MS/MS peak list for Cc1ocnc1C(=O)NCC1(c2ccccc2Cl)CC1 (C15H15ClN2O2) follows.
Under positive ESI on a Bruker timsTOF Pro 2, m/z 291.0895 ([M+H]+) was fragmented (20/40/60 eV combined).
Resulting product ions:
101.039 6 C8H5+
102.047 5 C8H6+
110.024 100 C5H4NO2+
115.055 28 C9H7+
125.016 41 C7H6Cl+
127.052 41 C5H7N2O2+
128.062 25 C10H8+
129.070 57 C10H9+
130.078 61 C10H10+
137.016 8 C8H6Cl+
165.047 73 C10H10Cl+
291.091 5 C15H16ClN2O2+
